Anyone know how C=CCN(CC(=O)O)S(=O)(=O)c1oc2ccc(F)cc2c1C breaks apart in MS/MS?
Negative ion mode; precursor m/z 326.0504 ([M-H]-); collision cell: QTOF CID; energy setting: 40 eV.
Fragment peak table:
>30%:
121.0461 [C8H6F-]	149.0410 [C9H6FO-]
5-30%:
101.0398 [C8H5-]	165.0361
<5%:
137.0409 [C8H6FO-]	177.0723	268.0449 [C12H11FNO3S-]
